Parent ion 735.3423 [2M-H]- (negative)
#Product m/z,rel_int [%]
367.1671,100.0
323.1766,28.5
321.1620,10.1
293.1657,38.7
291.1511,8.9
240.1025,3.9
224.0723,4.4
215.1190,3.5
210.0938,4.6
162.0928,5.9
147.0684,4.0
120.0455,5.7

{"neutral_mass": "368.1736", "formula": "C21H24N2O4", "smiles": "COc1ccc(CN2CCCN(C(=O)c3cccc(C(=O)O)c3)CC2)cc1", "instrument": "Bruker timsTOF Pro 2", "collision_energy": "60 eV", "ccs": "264.2"}
